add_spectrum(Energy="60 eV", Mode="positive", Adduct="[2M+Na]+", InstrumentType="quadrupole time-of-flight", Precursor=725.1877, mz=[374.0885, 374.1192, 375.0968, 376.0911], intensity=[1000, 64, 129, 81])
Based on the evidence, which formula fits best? C16H18ClN3O4.
